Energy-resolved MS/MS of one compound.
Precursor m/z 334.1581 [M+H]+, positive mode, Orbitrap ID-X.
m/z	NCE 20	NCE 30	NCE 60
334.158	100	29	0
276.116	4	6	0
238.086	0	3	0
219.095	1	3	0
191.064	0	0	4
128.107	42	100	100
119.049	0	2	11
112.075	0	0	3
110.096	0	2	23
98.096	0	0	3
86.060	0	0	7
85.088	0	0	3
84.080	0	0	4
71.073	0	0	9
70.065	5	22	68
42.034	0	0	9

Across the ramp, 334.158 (C17H24N3O2S+) is the base peak at the low end and 128.107 (C7H14NO+) at the high end.
Q: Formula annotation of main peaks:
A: 128.107 C7H14NO+, 110.096 C7H12N+, 70.065 C4H8N+
Q: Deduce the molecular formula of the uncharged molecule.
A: C17H23N3O2S
Q: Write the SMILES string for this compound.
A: CC1CN(CC(=O)Nc2sc3c(c2C#N)CCCC3)CC(C)O1
